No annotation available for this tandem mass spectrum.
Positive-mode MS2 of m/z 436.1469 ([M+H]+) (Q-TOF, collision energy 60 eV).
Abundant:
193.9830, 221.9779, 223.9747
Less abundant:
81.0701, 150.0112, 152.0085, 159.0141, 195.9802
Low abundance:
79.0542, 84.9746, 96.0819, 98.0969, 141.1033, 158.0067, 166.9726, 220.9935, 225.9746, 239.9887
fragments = 221.9779 C10H5ClNOS+, 193.9830 C9H5ClNS+, 159.0141 C9H5NS+, 81.0701 C6H9+, 79.0542 C6H7+
formula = C21H26ClN3O3S
smiles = CC1CC(CNC(=O)OC(C)(C)C)CN1C(=O)c1csc(-c2ccc(Cl)cc2)n1
